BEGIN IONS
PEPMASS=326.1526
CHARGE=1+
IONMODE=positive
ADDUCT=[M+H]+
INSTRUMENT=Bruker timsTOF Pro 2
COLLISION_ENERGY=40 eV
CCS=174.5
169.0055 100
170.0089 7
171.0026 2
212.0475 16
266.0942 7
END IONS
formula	C17H24ClNO3
fragments	266.0942 C14H17ClNO2+; 212.0475 C10H11ClNO2+; 169.0055 C8H6ClO2+
smiles	CCCOC1CCCN(Cc2cc(C(=O)O)ccc2Cl)CC1
